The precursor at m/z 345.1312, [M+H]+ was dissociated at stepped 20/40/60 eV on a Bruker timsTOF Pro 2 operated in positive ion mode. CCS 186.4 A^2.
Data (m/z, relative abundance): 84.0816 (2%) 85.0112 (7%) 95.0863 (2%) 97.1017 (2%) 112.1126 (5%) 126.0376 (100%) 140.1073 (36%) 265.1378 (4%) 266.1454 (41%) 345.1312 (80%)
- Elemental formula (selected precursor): C15H25N2O3S2+
- What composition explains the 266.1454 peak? C14H22N2OS+
- From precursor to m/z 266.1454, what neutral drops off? CH3O2S
- What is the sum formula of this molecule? C15H24N2O3S2
- Total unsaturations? 5
- Any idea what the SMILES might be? Cc1nc(CS(C)(=O)=O)sc1CC(=O)N1CCCCCCC1
